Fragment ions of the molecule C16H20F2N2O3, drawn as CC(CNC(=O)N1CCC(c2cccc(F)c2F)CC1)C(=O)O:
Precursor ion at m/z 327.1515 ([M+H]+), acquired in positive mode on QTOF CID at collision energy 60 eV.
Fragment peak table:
101.0197   0.03 / 101.0398   0.04 / 107.0297   0.02 / 127.0361   1.00 / 133.0452   0.23 / 139.0362   0.04 / 141.0517   0.16 / 146.0532   0.11 / 151.0357   0.10 / 152.0429   0.05 / 153.0516   0.38 / 161.0762   0.02 / 164.0443   0.05 / 165.0517   0.06 / 166.0592   0.08 / 181.0831   0.05
CCS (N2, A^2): 177.1
